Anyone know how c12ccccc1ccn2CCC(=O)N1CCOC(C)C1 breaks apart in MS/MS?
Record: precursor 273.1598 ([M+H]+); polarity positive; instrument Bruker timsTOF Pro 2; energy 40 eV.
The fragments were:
{"ions": {"156.102": 0.16,"132.081": 0.02,"130.065": 1.00,"128.107": 0.02,"128.071": 0.09,"103.054": 0.03,"102.091": 0.11,"84.081": 0.03,"70.029": 0.08}}
